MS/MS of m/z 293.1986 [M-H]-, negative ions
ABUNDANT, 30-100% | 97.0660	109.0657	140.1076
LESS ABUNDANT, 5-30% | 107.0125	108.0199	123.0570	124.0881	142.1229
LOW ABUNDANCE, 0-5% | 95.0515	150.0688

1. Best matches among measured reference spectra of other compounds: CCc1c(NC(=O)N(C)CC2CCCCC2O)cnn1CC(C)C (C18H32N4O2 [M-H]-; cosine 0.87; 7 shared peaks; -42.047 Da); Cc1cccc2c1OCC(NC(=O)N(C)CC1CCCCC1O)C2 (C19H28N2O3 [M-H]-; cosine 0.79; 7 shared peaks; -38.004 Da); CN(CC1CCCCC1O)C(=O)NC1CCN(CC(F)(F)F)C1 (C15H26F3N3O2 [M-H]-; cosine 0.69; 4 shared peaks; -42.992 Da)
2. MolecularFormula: C15H26N4O2
3. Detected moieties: alcohol, urea, pyrazole
4. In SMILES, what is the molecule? CCCn1cc(NC(=O)N(C)CC2CCCCC2O)cn1
5. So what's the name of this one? 1-[(2-hydroxycyclohexyl)methyl]-1-methyl-3-(1-propyl-1H-pyrazol-4-yl)urea
6. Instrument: Bruker timsTOF Pro 2
7. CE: 40 eV
8. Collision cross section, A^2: 179.7
